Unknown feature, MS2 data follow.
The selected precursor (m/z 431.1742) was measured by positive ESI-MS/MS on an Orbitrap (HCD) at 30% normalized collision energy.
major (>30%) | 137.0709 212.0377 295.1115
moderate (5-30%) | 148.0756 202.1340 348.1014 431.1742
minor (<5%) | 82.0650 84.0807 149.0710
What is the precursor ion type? [M+H]+
Monoisotopic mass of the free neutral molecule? 430.1675
What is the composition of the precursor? C21H27N4O4S+
Formula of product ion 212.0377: C9H10NO3S+
To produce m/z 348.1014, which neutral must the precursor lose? C5H9N
Any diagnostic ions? 84.0807 = tetrahydropyridinium (piperidine type)
Chemical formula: C21H26N4O4S
double_bond_equivalents: 11
Functional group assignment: amide, sulfonamide, benzene ring, piperidine
What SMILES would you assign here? CN(C)S(=O)(=O)c1ccc(C(=O)N2CCC(n3nc(C4CC4)ccc3=O)CC2)cc1
